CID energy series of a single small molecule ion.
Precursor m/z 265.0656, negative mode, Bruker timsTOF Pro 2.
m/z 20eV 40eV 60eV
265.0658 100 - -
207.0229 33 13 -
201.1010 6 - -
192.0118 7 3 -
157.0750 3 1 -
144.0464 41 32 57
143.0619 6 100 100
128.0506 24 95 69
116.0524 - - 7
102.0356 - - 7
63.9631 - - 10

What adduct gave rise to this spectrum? [M-H]-. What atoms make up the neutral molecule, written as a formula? C12H14N2O3S. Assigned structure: CC(O)CNS(=O)(=O)c1cccc2ccncc12.
